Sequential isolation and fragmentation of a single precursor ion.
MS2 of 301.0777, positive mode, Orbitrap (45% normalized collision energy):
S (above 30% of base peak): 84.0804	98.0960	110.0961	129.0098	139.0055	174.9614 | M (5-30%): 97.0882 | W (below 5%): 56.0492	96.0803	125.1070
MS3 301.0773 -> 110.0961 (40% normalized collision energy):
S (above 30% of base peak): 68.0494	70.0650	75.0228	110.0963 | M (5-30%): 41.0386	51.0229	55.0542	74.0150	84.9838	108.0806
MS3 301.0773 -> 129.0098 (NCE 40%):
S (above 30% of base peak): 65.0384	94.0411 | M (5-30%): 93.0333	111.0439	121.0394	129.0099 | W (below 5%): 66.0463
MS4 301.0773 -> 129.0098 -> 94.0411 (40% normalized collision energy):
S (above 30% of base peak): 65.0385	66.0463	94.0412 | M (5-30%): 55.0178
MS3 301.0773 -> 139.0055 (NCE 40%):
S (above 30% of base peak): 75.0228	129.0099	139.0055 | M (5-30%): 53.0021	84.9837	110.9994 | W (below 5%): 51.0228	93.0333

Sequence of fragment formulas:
C13H18ClN2O2S+ -(C6H6ClNO2S)-> C7H12N+
1. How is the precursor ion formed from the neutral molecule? [M+H]+
2. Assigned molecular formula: C13H17ClN2O2S
3. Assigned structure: O=S(=O)(c1cccc(Cl)c1)N1CC(N2CCCC2)C1
